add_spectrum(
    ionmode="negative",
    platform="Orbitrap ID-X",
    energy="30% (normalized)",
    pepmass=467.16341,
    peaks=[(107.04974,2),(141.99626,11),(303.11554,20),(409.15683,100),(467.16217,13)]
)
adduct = [M-H]-
formula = C25H28N2O5S
class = Benzenoids > Benzene and substituted derivatives > Phenoxyacetic acid derivatives
name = Evatanepag
smiles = CC(C)(C)c1ccc(CN(Cc2cccc(OCC(=O)O)c2)S(=O)(=O)c2cccnc2)cc1
